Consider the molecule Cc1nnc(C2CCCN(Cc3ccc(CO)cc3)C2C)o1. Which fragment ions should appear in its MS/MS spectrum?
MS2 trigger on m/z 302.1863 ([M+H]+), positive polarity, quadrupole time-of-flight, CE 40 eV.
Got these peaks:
strong (>30%): 121.065 93.070 91.055 77.039
medium (5-30%): 139.087 79.054
weak (<5%): 103.055
